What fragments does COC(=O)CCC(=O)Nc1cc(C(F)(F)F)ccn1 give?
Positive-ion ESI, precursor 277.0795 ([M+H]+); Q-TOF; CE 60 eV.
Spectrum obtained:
faint [≤ 5 %]: 75.005, 87.046
moderate [5–30 %]: 164.041, 175.049
intense [> 30 %]: 126.016, 146.022, 163.049
CCS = 154.7
